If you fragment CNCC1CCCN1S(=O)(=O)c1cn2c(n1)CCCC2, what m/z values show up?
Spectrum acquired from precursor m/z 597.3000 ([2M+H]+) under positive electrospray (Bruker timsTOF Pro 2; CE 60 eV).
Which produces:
[mz:109.076 ab:14 <C6H9N2+> | mz:123.092 ab:26 <C7H11N2+> | mz:153.047 ab:20 | mz:214.063 ab:10 <C8H12N3O2S+> | mz:268.111 ab:16 <C12H18N3O2S+> | mz:299.153 ab:100 <C13H23N4O2S+>]
Ion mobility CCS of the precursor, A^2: 234.2
